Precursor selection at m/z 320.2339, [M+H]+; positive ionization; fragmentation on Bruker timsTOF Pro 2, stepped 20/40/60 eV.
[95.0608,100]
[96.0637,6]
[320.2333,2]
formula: C18H29N3O2
name: 1-(4-cyclohexylpiperidin-1-yl)-2-[(1-methyl-1H-pyrazol-5-yl)methoxy]ethan-1-one
smiles: Cn1nccc1COCC(=O)N1CCC(C2CCCCC2)CC1
